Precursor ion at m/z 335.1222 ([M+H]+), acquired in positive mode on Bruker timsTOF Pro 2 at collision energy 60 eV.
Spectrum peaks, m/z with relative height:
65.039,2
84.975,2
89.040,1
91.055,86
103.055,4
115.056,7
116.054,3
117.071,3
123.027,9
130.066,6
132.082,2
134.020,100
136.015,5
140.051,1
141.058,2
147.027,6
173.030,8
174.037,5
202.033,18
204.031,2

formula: C20H18N2OS
smiles: C1CN(C(=O)c2csc(Cc3ccccc3)n2)Cc2ccccc21
name: 2-(2-benzyl-1,3-thiazole-4-carbonyl)-1,2,3,4-tetrahydroisoquinoline
